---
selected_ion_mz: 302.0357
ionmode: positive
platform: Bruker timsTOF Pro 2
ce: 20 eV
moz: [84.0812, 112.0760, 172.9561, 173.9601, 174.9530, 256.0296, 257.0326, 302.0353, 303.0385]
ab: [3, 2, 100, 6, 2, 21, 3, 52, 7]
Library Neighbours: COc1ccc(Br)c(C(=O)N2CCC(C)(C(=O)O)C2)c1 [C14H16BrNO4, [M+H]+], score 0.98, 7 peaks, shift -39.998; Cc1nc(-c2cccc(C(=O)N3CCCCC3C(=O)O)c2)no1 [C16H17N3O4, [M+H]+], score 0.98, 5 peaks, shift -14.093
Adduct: [M+H]+
Formula: C13H13Cl2NO3
Fragments: 256.0296 C12H12Cl2NO+; 172.9561 C7H3Cl2O+
Smiles: CC1(C(=O)O)CCN(C(=O)c2ccc(Cl)cc2Cl)C1
Name: 1-(2,4-dichlorobenzoyl)-3-methylpyrrolidine-3-carboxylic acid
